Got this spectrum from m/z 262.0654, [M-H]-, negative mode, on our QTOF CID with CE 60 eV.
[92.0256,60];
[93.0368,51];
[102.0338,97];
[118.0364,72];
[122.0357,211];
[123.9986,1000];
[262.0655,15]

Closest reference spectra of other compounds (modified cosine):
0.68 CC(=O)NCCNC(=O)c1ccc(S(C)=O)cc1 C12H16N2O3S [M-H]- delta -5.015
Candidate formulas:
C12H13N3O2S (-0.7 ppm), C9H11F2N3O4 (+3.5 ppm), C13H14NO3P (+5.9 ppm); 30 CHNOPSFCl formulas within 10 ppm
What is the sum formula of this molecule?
C12H13N3O2S
Product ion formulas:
122.0357 C5H4N3O-; 102.0338 C7H4N-; 92.0256 C4H2N3-
Determine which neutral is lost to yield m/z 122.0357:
C7H8OS
Rings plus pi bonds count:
8
Write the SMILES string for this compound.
Cc1n[nH]cc1NC(=O)c1ccc(S(C)=O)cc1
Chemical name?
4-methanesulfinyl-N-(3-methyl-1H-pyrazol-4-yl)benzamide
